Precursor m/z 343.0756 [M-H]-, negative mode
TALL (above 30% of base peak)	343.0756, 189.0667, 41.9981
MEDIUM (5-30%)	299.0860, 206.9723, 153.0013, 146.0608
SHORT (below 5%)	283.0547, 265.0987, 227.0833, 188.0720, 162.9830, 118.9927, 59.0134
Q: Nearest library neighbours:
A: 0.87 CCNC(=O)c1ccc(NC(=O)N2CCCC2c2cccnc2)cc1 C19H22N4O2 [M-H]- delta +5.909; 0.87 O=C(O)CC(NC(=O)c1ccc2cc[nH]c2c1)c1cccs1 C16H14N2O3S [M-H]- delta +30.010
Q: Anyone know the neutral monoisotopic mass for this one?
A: 344.0831
Q: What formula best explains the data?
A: C17H16N2O4S
Q: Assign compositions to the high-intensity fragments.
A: 299.0860 C16H15N2O2S-, 189.0667 C10H9N2O2-, 153.0013 C7H5O2S-, 146.0608 C9H8NO-, 41.9981 CNO-
Q: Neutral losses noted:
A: CO2 (carbon dioxide) to 299.0860
Q: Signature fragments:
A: 41.9981 = cyanate
Q: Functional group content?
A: carboxylic acid; amide; lactam; benzene ring; thiophene
Q: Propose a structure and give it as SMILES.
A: O=C(O)CC(NC(=O)c1ccc2c(c1)CCC(=O)N2)c1cccs1
Q: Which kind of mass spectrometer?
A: Orbitrap ID-X
Q: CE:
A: merged NCE 20/30/60
